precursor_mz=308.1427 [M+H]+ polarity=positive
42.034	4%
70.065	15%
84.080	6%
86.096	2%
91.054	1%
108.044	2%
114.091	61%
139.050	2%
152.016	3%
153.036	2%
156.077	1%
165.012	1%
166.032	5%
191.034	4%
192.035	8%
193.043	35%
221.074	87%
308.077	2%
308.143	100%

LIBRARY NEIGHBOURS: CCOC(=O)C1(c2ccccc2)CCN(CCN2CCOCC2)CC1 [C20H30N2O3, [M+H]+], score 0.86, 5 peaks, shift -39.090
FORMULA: C15H21N3O2S
SMILES: CCOc1ccc2nc(NCCN3CCOCC3)sc2c1
NAME: 6-ethoxy-N-(2-morpholinoethyl)benzo[d]thiazol-2-amine
INSTRUMENT: Orbitrap ID-X
COLLISION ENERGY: NCE 20/30/60 merged
